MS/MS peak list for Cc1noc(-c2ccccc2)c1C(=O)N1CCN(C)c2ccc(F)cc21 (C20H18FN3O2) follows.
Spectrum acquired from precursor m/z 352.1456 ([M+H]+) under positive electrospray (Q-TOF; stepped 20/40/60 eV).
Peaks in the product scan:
Tall, above 30% of base peak: 77.039 [C6H5+]	105.034	186.056 [C11H8NO2+] | Medium, 5-30%: 165.083 [C9H10FN2+]	352.146 [C20H19FN3O2+] | Short, below 5%: 124.056 [C7H7FN+]	149.051 [C8H6FN2+]	150.059 [C8H7FN2+]
CCS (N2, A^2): 174.3
